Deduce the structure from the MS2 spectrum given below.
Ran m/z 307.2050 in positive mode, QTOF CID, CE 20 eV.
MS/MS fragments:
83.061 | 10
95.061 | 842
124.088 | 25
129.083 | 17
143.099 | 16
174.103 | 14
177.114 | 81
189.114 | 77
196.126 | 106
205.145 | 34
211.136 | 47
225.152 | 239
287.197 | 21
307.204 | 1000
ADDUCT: [M+H]+
NEUTRAL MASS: 306.1968
PRECURSOR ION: C15H24FN6+
FORMULA: C15H23FN6
SMILES: Cn1cncc1CNCC1CC(F)CN1Cc1nccn1C
